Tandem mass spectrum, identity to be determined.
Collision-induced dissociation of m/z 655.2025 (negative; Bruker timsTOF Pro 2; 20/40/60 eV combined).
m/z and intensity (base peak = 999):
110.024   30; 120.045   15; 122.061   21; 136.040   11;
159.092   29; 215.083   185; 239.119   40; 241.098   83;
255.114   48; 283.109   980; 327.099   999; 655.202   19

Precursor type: [2M-H]-. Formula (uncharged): C17H16N2O5. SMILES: CC1CC(NC(=O)c2ccc(C(=O)O)o2)C(=O)N1c1ccccc1.
